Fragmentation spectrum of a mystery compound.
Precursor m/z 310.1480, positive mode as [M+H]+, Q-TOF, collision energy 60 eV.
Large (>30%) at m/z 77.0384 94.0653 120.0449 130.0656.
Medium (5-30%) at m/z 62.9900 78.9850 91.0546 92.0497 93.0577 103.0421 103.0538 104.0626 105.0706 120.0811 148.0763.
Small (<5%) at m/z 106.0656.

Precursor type [M+H]+; M(neutral) = 310.1480 - 1.0073 = 309.1407 Da.
Got 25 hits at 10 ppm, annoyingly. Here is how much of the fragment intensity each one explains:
C16H21ClFN3 -0.3 ppm, 92%
C14H17F2N5O +2.0 ppm, 92%
C16H23NO3S +2.8 ppm, 100%
C14H20FN5S -5.2 ppm, 92%
C13H19N5O4 -9.6 ppm, 92%
Checked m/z 78.9850 again - fits CH3O2S+ under C16H23NO3S, nothing fits under C13H19N5O4.
best_formula=C16H23NO3S ppm_error=+2.8 rdbe=6
Interpreting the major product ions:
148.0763 C9H10NO+, loss of C7H14O2S
130.0656 C9H8N+, loss of C7H16O3S
120.0449 C7H6NO+, loss of C9H18O2S
94.0653 C6H8N+, loss of C10H16O3S
77.0384 C6H5+, loss of C10H19NO3S; phenyl
Note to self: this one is CC(C(=O)N(c1ccccc1)C1CCCCC1)S(C)(=O)=O, C16H23NO3S.
